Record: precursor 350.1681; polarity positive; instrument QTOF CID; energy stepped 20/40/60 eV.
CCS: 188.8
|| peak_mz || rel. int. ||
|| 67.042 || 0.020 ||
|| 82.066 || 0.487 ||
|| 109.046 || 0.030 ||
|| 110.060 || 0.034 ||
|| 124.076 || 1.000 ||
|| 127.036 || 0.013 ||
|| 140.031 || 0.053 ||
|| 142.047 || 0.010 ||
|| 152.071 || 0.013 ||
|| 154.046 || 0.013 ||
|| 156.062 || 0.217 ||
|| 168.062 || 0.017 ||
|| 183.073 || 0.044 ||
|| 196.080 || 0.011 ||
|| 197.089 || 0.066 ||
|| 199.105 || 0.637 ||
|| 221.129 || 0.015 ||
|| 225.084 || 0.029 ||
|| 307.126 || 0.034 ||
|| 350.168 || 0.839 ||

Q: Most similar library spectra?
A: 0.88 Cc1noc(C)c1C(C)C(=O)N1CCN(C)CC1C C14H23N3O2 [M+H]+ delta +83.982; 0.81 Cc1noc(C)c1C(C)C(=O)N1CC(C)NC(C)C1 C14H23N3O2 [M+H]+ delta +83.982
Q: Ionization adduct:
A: [M+H]+
Q: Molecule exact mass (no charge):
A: 349.1602
Q: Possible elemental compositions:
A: C18H21F2N3O2 (+1.8 ppm), C10H25F2N5O4S (+3.7 ppm), C21H20FN3O (+5.1 ppm); 53 CHNOPSFCl formulas within 10 ppm
Q: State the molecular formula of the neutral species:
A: C18H21F2N3O2
Q: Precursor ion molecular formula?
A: C18H22F2N3O2+
Q: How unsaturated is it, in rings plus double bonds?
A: 9
Q: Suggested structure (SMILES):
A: Cc1noc(C)c1C(C)C(=O)N1CCN(c2cc(F)ccc2F)CC1
